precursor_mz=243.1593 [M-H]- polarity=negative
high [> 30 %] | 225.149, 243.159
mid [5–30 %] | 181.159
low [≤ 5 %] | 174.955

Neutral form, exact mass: 244.1675
What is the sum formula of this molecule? C13H24O4
Formula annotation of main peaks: 225.149 C13H21O3-; 181.159 C12H21O-
What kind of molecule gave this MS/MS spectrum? Fatty Acyls / Fatty acids and conjugates
Biosynthetic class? Fatty acids; Fatty Acids and Conjugates
What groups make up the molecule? carboxylic acid, long alkyl chain
What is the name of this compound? Tridecanedioic acid
Top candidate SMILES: O=C(O)CCCCCCCCCCCC(=O)O
Name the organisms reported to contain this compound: Arabidopsis thaliana
Instrument: Orbitrap ID-X
Collision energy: 20% (normalized)
